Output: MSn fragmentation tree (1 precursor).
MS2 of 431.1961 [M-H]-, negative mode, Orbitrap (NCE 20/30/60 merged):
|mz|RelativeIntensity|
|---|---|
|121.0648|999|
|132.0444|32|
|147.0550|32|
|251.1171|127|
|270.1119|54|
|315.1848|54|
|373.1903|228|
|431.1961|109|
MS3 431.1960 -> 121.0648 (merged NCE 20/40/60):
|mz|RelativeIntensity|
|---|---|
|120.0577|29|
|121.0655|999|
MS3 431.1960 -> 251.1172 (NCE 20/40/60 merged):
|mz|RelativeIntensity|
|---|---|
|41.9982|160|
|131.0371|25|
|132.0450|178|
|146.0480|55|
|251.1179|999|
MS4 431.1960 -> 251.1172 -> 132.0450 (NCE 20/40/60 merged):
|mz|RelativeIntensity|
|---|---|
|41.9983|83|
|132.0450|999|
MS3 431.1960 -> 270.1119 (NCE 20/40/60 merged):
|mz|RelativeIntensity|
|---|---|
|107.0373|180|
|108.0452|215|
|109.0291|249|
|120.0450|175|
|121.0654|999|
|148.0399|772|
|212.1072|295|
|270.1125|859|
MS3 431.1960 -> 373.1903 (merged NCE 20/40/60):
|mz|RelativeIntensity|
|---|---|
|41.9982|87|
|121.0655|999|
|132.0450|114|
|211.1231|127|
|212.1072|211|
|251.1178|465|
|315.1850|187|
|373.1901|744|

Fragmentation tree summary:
C26H27N2O4- -(C10H12O3)-> C16H15N2O- -(C8H9N)-> C8H6NO-
C26H27N2O4- -(C2H2O2)-> C24H25N2O2-
Formula: C26H28N2O4
Smiles: Cc1cccc(C)c1OCC(=O)Nc1cccc(NC(=O)COc2c(C)cccc2C)c1
